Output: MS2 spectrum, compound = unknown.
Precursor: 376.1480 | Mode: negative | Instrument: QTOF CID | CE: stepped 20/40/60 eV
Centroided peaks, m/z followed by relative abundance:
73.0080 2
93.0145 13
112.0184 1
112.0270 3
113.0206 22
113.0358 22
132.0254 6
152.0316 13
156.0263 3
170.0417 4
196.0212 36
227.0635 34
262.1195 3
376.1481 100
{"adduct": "[M-H]-", "formula": "C19H21F2N3O3", "smiles": "COc1c(C)cnc(CN(C)C(=O)CNC(=O)c2cc(F)cc(F)c2)c1C"}
